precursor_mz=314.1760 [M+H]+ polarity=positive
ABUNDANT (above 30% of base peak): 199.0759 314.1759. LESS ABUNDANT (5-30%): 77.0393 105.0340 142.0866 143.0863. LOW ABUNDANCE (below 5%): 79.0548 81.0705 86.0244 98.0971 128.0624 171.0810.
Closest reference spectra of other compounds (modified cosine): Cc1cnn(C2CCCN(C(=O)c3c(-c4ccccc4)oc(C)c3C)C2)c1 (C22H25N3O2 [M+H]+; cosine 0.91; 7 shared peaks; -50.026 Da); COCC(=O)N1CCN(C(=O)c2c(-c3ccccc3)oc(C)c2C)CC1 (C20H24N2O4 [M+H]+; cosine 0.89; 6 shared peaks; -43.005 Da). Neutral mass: 313.1678. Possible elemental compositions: C12H23N7OS (+0.8 ppm), C19H23NO3 (+3.0 ppm), C13H28ClNO5 (+10.0 ppm); 26 CHNOPSFCl formulas within 10 ppm. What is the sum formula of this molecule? C19H23NO3. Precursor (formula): C19H24NO3+. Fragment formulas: 199.0759 C13H11O2+; 171.0810 C12H11O+; 143.0863 C11H11+; 142.0866 C7H12NO2+; 128.0624 C10H8+; 105.0340 C7H5O+; 81.0705 C6H9+; 77.0393 C6H5+. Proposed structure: Cc1oc(-c2ccccc2)c(C(=O)N2CC(O)C(C)(C)C2)c1C. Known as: 1-(4,5-dimethyl-2-phenylfuran-3-carbonyl)-4,4-dimethylpyrrolidin-3-ol. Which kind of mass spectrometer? Bruker timsTOF Pro 2. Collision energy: stepped 20/40/60 eV. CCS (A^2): 174.4.
